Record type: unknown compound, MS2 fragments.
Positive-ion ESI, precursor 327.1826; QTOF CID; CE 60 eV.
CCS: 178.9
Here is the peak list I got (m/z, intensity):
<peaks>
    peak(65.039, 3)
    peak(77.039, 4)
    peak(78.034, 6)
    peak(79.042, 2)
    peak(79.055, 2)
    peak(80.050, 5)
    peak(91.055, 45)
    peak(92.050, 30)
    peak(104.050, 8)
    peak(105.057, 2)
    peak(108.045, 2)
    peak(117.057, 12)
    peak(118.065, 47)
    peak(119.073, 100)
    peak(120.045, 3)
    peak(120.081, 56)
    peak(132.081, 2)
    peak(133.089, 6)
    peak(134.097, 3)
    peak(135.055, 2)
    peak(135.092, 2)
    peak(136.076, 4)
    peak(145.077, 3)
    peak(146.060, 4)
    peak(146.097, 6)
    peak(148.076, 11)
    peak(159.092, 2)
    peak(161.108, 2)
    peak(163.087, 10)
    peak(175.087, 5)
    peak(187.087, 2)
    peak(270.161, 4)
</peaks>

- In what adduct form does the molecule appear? [M+H]+
- Which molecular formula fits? C18H22N4O2
- Annotation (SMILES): Cc1nnc(C2CCCN(C(=O)c3ccnc(C4CC4)c3)C2C)o1
